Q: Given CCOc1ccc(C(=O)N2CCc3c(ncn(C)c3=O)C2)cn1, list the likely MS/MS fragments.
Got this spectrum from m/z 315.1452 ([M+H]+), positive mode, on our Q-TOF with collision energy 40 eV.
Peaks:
94.0291;11% [C5H4NO+], 122.0242;100% [C6H4NO2+], 124.0397;11% [C6H6NO2+], 137.0716;15% [C7H9N2O+], 149.0714;11% [C8H9N2O+], 151.0507;12% [C7H7N2O2+], 166.0980;32% [C8H12N3O+], 287.1145;9% [C14H15N4O3+]
